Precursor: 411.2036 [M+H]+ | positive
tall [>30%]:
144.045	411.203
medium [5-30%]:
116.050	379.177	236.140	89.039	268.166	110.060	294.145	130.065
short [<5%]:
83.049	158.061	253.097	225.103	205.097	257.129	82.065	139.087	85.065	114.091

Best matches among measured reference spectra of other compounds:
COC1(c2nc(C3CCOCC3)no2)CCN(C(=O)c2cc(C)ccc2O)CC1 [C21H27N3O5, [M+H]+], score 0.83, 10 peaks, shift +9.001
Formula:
C22H26N4O4
Losses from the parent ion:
CH4O (methanol) to 379.177
Degrees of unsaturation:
12
Give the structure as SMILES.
COC1(c2nc(C3CCOCC3)no2)CCN(C(=O)c2cc3ccccc3[nH]2)CC1
MS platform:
Bruker timsTOF Pro 2
CE:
stepped 20/40/60 eV
Collision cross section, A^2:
188.6
